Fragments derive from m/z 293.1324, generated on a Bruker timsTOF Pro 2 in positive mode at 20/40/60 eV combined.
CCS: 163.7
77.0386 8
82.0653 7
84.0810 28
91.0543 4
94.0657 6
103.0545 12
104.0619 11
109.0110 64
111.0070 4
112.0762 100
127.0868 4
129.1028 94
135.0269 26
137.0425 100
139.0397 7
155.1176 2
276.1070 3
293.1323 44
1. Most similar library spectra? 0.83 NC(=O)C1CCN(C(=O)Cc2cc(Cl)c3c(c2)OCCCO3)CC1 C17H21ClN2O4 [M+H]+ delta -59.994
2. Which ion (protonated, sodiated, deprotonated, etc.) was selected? [M+H]+
3. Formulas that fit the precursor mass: C15H20N2O2S (+2.0 ppm), C13H22FO4P (+3.9 ppm), C10H21ClN6S (+4.9 ppm); 29 CHNOPSFCl formulas within 10 ppm
4. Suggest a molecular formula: C15H20N2O2S
5. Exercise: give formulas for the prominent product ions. 137.0425 C8H9S+, 129.1028 C6H13N2O+, 112.0762 C6H10NO+, 109.0110 C6H5S+, 84.0810 C5H10N+
6. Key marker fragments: 84.0810 = tetrahydropyridinium (piperidine type); 77.0386 = phenyl
7. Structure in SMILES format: CC(Sc1ccccc1)C(=O)N1CCC(C(N)=O)CC1
